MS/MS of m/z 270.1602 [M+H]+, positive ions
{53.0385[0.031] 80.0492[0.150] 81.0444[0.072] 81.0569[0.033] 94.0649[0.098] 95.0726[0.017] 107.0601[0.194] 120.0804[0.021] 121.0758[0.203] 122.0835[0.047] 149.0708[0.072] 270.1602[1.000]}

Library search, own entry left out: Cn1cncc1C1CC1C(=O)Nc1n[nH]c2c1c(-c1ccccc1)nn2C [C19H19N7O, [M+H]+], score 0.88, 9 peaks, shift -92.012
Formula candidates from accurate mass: C16H19N3O (+0.4 ppm), C8H21ClFN7 (-0.7 ppm), C8H23N5O3S (+2.8 ppm), C13H20FN3O2 (-3.8 ppm)
What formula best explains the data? C16H19N3O
Report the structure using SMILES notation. Cc1ccc(NC(=O)C2CC2c2cncn2C)cc1C
MS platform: Orbitrap ID-X, MSn scans merged into one pseudo-MS2
Which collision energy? merged NCE 15/20/40/60
